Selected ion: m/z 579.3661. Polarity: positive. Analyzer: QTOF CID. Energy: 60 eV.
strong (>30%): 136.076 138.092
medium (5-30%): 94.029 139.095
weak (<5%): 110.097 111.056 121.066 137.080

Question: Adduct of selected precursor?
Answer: [2M+H]+
Question: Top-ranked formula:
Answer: C16H23N3O2
Question: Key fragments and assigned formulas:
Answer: 138.092 C8H12NO+; 136.076 C8H10NO+; 111.056 C5H7N2O+; 110.097 C7H12N+; 94.029 C5H4NO+
Question: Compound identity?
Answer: rac-N-[(3aR,7aS)-2-oxo-octahydro-1H-indol-3a-yl]-1-(propan-2-yl)-1H-pyrrole-2-carboxamide
Question: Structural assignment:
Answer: CC(C)n1cccc1C(=O)NC12CCCCC1NC(=O)C2
